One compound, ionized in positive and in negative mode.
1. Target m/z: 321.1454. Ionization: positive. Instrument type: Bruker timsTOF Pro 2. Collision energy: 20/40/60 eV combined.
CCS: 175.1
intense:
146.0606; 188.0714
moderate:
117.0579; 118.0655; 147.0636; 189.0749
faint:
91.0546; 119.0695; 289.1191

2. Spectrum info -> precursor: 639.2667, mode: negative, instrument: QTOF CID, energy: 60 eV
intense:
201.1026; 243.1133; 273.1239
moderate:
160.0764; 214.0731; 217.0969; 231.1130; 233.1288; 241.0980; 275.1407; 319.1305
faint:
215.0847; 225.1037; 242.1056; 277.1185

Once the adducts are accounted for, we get 320.1381 from 321.1454 as [M+H]+; 320.1370 from 639.2667 as [2M-H]-.
So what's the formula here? C16H20N2O5
Major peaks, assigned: from the [2M-H]- precursor, 273.1239 C15H17N2O3-; 243.1133 C14H15N2O2-; 233.1288 C13H17N2O2-; 201.1026 C12H13N2O-; 160.0764 C10H10NO-
Give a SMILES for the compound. COCCN(CC(=O)O)C(=O)c1ccc2c(c1)CCN2C(C)=O
